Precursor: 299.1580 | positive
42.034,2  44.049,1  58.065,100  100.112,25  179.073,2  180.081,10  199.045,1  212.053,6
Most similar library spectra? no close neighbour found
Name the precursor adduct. [M+H]+
Formula: C18H22N2S
What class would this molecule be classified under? Benzothiazines / Phenothiazines
Can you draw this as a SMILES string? c1ccc2c(c1)Sc1ccccc1N2CC(C)CN(C)C
Structure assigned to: trimeprazine
MS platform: Orbitrap ID-X
Energy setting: 60% (normalized)
